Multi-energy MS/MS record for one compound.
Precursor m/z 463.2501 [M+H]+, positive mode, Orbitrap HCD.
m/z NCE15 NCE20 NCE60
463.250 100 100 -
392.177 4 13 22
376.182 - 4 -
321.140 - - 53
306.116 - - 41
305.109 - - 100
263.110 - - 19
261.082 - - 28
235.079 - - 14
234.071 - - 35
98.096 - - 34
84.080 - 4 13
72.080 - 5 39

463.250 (C27H32FN4O2+) rules the low-energy spectrum, and 305.109 (C19H14FN2O+) rules the high-energy one.
Formula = C27H31FN4O2
Smiles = O=C(NCCN1CCCC1)c1cc(-c2ccc(CN3CCOCC3)cc2)nc2ccc(F)cc12
